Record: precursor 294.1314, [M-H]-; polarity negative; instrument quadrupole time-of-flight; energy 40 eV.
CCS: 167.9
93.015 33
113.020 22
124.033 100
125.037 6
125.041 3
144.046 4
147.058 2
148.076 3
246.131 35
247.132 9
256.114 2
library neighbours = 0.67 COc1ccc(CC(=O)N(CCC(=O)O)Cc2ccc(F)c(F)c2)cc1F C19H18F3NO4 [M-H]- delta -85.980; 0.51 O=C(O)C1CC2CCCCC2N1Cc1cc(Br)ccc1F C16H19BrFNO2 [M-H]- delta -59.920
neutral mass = 295.1384
formula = C16H19F2NO2
smiles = O=C(O)C1CC2CCCCC2N1Cc1ccc(F)cc1F
